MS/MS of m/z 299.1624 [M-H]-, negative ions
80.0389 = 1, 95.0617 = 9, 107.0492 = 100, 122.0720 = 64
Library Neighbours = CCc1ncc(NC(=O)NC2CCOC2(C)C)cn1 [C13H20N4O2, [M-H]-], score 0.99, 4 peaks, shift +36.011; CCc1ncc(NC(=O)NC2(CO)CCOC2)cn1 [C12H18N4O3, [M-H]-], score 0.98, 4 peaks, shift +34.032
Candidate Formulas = C15H20N6O (-0.6 ppm), C15H28N2S2 (+1.0 ppm), C14H24F4O2 (-5.2 ppm), C17H26F2S (-8.8 ppm); 22 CHNOPSFCl formulas within 10 ppm
Formula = C15H20N6O
Precursor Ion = C15H19N6O-
Fragments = 122.0720 C6H8N3-; 95.0617 C5H7N2-
Rdbe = 9
Groups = urea; pyrazole; pyrimidine
Smiles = CCc1ncc(NC(=O)Nc2cnn(C3CCCC3)c2)cn1
Instrument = Bruker timsTOF Pro 2
Collision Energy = 60 eV
Ccs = 183.6
